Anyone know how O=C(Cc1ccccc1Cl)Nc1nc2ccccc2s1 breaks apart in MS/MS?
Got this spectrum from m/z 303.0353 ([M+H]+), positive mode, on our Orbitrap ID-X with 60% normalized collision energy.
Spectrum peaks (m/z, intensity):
92.049 | 0.02; 109.010 | 0.03; 124.021 | 0.06; 125.015 | 0.41 (C7H6Cl+); 151.032 | 1.00 (C7H7N2S+)
